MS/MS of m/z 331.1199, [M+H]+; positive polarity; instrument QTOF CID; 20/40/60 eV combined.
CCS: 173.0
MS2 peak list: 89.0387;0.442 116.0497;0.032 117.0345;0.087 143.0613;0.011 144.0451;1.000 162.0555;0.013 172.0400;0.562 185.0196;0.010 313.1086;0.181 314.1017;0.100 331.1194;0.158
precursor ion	C19H15N4O2+
fragments	313.1086 C19H13N4O+; 172.0400 C10H6NO2+; 144.0451 C9H6NO+
formula	C19H14N4O2
groups	amide; benzene ring; pyridine; pyrazole
name	1-oxo-N-[3-(1H-pyrazol-5-yl)phenyl]-1,2-dihydroisoquinoline-3-carboxamide
smiles	O=C(Nc1cccc(-c2ccn[nH]2)c1)c1cc2ccccc2c(=O)[nH]1
